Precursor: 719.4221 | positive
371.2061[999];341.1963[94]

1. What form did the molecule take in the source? [2M+Na]+
2. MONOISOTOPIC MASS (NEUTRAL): 348.2161
3. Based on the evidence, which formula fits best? C18H28N4O3
4. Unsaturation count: 7
5. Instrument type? Bruker timsTOF Pro 2
6. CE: 60 eV
7. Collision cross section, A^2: 271.9
